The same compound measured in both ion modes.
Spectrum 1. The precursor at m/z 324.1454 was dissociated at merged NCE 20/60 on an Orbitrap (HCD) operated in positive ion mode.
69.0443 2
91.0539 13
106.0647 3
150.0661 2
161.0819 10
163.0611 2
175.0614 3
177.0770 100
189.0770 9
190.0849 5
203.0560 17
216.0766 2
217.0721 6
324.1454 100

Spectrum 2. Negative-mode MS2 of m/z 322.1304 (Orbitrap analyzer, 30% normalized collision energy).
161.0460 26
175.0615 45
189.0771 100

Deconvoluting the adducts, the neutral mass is 323.1381 from 324.1454 as [M+H]+, 323.1377 from 322.1304 as [M-H]-.
1. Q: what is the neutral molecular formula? C17H17N5O2
2. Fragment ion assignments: from the [M+H]+ precursor, 203.0560 C9H7N4O2+, 189.0770 C9H9N4O+, 177.0770 C8H9N4O+, 161.0819 C8H9N4+, 91.0539 C7H7+
3. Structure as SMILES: O=C(Cn1cnc2nc3n(c2c1=O)CCC3)NCc1ccccc1
4. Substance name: N-benzyl-2-(4-oxo-4,6,7,8-tetrahydro-3H-pyrrolo[2,1-f]purin-3-yl)acetamide
